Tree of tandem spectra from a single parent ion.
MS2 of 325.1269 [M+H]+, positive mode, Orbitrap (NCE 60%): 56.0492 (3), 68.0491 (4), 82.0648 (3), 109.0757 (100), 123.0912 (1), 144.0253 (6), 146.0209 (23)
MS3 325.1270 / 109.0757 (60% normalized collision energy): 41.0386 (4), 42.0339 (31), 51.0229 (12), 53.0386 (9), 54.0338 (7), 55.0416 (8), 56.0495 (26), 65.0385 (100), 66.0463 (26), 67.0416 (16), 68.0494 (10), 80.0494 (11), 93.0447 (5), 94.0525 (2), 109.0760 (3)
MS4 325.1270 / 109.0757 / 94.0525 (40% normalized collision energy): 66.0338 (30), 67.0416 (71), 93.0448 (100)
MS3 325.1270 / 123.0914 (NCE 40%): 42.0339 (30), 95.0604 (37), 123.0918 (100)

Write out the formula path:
C15H16F3N4O+, minus C9H7F3N2O gives C6H9N2+, minus CH3 gives C5H6N2+
C15H16F3N4O+, minus C8H5F3N2O gives C7H11N2+
formula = C15H15F3N4O
smiles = Cn1ncc2c1CCCN(C(=O)c1ncccc1C(F)(F)F)C2
